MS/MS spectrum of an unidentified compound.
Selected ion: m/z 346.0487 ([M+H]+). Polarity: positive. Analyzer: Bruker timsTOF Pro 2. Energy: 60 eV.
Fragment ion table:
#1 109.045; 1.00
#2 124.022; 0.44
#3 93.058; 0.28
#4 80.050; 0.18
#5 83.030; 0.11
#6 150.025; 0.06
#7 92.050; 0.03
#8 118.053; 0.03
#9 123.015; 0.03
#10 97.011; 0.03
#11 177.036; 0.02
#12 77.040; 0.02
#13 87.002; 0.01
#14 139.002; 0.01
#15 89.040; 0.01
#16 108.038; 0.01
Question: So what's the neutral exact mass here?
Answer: 345.0406
Question: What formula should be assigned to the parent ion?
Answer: C16H13FN3OS2+
Question: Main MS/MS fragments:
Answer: 124.022 C6H6NS+; 109.045 C7H6F+; 93.058 C6H7N+
Question: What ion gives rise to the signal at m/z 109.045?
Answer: C7H6F+
Question: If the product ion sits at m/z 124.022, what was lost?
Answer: C10H7FN2OS
Question: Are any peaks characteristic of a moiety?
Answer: 109.045 = fluorobenzyl
Question: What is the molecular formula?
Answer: C16H12FN3OS2
Question: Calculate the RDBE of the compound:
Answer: 12
Question: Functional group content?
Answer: amide; benzene ring; aryl fluoride
Question: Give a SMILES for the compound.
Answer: c1cc(Sc2nncs2)ccc1NC(=O)Cc1ccc(F)cc1
Question: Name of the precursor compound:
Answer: 2-(4-fluorophenyl)-N-[4-(1,3,4-thiadiazol-2-ylsulfanyl)phenyl]acetamide
